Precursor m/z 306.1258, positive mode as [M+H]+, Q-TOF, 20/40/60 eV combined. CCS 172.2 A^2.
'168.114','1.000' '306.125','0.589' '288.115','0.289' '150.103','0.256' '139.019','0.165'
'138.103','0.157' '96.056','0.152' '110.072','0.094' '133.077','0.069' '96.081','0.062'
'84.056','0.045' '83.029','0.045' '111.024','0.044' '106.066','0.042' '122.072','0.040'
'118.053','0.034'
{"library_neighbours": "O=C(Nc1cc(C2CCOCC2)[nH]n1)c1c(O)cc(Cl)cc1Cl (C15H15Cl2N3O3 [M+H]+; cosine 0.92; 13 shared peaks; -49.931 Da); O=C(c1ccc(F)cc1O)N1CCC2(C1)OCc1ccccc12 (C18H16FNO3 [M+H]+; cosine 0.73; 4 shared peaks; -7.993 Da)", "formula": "C15H16FN3O3", "fragments": "288.115 C15H15FN3O2+, 150.103 C8H12N3+, 139.019 C7H4FO2+, 111.024 C6H4FO+, 106.066 C7H8N+, 96.056 C4H6N3+, 84.056 C3H6N3+, 83.029 C5H4F+", "smiles": "O=C(Nc1cc(C2CCOCC2)[nH]n1)c1cc(F)ccc1O", "name": "5-fluoro-2-hydroxy-N-[5-(oxan-4-yl)-1H-pyrazol-3-yl]benzamide"}
